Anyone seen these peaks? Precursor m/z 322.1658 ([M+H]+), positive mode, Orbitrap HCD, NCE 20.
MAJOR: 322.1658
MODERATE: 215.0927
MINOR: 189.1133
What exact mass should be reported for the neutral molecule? 321.1590
Possible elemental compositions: C10H23N7O3S (+0.7 ppm), C18H19N5O (-1.4 ppm), C12H24ClF4N3 (-3.0 ppm); 12 CHNOPSFCl formulas within 5 ppm
Molecular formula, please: C18H19N5O
Canonical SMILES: Cc1ccccc1NC(=O)NCc1cc(-c2ccncc2)nn1C
